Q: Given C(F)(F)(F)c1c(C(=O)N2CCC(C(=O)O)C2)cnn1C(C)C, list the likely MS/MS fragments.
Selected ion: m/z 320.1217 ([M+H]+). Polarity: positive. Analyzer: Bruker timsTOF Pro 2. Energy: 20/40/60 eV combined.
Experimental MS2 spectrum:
87.004: 7 | 120.020: 11 | 123.019: 4 | 141.011: 5 | 143.006: 9 | 145.022: 21 | 163.012: 100 | 172.032: 4 | 205.059: 68 | 258.069: 36 | 300.117: 96 | 320.122: 37
